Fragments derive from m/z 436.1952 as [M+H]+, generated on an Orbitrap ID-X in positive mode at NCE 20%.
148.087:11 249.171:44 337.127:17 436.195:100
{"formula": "C21H24F3N5O2", "fragments": "337.127 C16H16F3N4O+, 249.171 C13H21N4O+, 148.087 C8H10N3+", "smiles": "Cn1c(CNC(=O)C2CCC2)nc2c1CN(C(=O)Nc1ccc(C(F)(F)F)cc1)CC2"}
